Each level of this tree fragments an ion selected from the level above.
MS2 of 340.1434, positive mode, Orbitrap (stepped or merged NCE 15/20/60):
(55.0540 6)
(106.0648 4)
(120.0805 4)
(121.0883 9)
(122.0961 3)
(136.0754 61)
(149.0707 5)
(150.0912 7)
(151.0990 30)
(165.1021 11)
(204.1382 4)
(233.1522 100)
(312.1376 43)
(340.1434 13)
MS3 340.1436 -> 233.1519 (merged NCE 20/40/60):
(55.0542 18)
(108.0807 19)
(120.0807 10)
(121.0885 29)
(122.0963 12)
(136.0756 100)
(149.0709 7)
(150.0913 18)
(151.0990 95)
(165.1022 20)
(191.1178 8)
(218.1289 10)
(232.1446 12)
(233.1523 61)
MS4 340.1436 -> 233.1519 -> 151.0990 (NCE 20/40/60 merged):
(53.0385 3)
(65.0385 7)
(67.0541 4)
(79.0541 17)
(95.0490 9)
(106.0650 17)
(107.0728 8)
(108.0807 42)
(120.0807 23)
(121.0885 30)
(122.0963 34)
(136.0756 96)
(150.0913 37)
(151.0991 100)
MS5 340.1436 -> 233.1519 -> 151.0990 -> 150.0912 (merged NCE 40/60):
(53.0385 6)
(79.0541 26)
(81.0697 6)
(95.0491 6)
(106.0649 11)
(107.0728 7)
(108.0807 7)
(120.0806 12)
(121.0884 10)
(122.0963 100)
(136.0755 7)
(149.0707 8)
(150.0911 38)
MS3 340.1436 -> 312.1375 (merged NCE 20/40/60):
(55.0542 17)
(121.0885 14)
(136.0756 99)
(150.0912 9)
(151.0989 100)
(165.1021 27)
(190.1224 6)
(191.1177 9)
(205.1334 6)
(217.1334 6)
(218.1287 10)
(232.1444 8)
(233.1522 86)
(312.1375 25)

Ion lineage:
C14H22N5O3S+ -(N2)-> C14H22N3O3S+
Precursor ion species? [M+H]+
Composition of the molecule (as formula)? C14H21N5O3S
Q: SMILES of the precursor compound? COc1c(C)cnc(Cn2nnc(C(C)(C)S(C)(=O)=O)n2)c1C
